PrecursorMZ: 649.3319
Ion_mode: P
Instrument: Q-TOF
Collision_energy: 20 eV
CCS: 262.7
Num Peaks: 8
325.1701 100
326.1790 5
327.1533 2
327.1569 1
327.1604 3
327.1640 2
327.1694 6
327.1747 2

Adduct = [2M+H]+
Neutral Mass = 324.1620
Formula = C15H24N4O2S
